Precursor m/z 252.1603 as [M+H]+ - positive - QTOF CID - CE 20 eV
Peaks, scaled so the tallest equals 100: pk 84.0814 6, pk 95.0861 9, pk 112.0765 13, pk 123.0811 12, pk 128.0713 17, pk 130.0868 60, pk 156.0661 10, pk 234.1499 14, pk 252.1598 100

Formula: C14H21NO3
Groups: carboxylic acid; amide; piperidine
Smiles: O=C(O)C1CCCN(C(=O)CC2=CCCCC2)C1
